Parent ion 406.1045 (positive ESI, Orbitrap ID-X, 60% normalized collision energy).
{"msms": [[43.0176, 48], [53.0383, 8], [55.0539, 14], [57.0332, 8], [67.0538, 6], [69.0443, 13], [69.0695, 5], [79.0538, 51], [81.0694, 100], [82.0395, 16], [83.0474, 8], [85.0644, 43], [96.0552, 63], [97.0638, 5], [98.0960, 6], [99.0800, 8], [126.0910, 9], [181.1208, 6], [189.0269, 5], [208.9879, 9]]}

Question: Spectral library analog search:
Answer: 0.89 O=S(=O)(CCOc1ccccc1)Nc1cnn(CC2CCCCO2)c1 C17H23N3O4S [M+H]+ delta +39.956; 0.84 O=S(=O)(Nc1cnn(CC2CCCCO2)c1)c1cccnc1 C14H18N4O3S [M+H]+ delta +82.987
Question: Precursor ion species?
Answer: [M+H]+
Question: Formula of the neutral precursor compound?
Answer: C16H18F3N3O4S
Question: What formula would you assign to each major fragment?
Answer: 96.0552 C4H6N3+; 85.0644 C5H9O+; 81.0694 C6H9+; 79.0538 C6H7+; 43.0176 C2H3O+
Question: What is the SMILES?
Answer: O=S(=O)(Nc1cnn(CC2CCCCO2)c1)c1ccc(OC(F)(F)F)cc1
